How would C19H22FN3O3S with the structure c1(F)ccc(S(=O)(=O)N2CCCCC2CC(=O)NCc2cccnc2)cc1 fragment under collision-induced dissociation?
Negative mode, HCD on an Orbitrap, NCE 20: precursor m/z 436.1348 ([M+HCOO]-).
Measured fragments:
390.1267 78
174.0018 2
158.9908 27
44.9976 100
